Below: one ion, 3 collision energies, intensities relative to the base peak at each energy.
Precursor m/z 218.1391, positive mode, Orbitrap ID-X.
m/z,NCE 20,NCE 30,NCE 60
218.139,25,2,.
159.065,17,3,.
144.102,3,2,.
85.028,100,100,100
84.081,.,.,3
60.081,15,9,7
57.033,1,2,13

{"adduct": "[M]+", "formula": "C10H20NO4+", "name": "Propionyl-L-Carnitine", "smiles": "CCC(=O)OC(CC(=O)O)C[N+](C)(C)C", "main_family": "Hominidae"}
